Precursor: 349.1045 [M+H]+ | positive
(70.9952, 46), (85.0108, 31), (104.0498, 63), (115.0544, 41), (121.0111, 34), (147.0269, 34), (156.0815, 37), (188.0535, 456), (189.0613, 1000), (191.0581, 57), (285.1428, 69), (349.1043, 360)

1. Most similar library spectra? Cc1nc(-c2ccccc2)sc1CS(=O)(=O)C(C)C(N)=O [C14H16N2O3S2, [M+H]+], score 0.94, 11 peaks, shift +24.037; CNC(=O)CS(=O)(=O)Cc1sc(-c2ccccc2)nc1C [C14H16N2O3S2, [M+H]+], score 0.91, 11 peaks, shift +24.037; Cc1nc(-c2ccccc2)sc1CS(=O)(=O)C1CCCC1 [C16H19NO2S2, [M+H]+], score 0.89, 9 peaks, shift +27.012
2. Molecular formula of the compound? C17H20N2O2S2
3. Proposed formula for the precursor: C17H21N2O2S2+
4. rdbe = 9
5. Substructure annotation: sulfone, nitrile, benzene ring, thiazole
6. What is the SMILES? Cc1nc(-c2ccccc2)sc1CS(=O)(=O)CCC(C)(C)C#N
7. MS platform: Bruker timsTOF Pro 2
8. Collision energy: stepped 20/40/60 eV
9. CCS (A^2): 183.1
